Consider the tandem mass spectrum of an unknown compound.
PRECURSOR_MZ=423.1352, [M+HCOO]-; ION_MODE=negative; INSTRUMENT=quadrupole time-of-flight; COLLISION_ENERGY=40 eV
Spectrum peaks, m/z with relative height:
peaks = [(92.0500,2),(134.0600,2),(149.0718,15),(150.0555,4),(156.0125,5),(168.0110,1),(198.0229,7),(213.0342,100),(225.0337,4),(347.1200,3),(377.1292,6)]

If [M+HCOO]- is correct, the neutral compound is 423.1352 - 44.9982 = 378.1370 Da.
Formula: C17H22N4O4S, +2.2 ppm, RDBE 9 (one of 125 candidates at 10 ppm).
MS2 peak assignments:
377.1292 C17H21N4O4S-, loss of formic acid from the adduct (CH2O2)
213.0342 C8H9N2O3S-, loss of C10H14N2O3
198.0229 C8H8NO3S-, loss of C10H15N3O3
156.0125 C6H6NO2S-, loss of C12H17N3O4
149.0718 C8H9N2O-, loss of C10H14N2O5S
For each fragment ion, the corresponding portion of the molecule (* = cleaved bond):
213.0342 *N(*)S(=O)(=O)c1ccc(C(=O)NC)cc1
198.0229 *S(=O)(=O)c1ccc(C(=O)NC)cc1
The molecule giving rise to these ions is C(O)C1CN(S(=O)(=O)c2ccc(C(=O)NC)cc2)CC1c1cnn(C)c1 (C17H22N4O4S).
